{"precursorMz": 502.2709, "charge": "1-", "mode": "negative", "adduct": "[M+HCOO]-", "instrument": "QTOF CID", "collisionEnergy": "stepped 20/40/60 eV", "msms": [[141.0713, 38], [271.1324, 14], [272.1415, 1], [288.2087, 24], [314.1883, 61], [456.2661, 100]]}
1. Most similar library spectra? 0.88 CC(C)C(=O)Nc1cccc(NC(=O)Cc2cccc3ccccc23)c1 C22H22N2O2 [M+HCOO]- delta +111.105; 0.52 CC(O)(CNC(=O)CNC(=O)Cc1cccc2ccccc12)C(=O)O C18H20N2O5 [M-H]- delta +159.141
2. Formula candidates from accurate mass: C29H35N3O2 (-0.5 ppm), C26H39N3O2S (-7.9 ppm), C20H38F3N3O5 (-8.0 ppm); 85 CHNOPSFCl formulas within 10 ppm
3. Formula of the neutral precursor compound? C29H35N3O2
4. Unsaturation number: 14
5. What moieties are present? amide, tertiary amine, benzene ring, piperidine
6. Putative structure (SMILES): CC(C)C(NC(=O)Cc1cccc2ccccc12)C(=O)NC1CCN(Cc2ccccc2)CC1
